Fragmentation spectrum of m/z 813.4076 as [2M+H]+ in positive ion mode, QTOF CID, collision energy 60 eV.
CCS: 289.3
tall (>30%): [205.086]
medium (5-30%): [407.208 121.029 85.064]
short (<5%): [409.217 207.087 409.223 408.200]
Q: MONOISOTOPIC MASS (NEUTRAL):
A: 406.2005
Q: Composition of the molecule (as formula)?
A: C23H26N4O3
Q: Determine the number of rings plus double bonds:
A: 13
Q: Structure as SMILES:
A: O=C(c1ccc(OCC2CCCO2)cc1)N1CCC(c2nnc3ccccn23)CC1
